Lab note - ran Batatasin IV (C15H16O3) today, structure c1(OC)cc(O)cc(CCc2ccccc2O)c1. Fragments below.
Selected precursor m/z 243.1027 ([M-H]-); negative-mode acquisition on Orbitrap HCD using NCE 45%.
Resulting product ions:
    93.034 3 = C6H5O-
    106.042 20 = C7H6O-
    108.021 2 = C6H4O2-
    122.037 100 = C7H6O2-
    137.023 3
    137.060 91 = C8H9O2-
    243.102 3 = C15H15O3-
